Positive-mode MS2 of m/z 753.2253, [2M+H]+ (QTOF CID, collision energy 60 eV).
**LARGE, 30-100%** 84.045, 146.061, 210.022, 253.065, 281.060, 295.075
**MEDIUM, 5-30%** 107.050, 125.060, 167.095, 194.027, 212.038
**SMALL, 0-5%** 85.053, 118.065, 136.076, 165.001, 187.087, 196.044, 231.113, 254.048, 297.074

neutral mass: 376.1093
formula: C18H20N2O5S
name: 7-{[3-(5-methylfuran-2-yl)morpholin-4-yl]sulfonyl}-1,2,3,4-tetrahydroisoquinolin-1-one
smiles: Cc1ccc(C2COCCN2S(=O)(=O)c2ccc3c(c2)C(=O)NCC3)o1
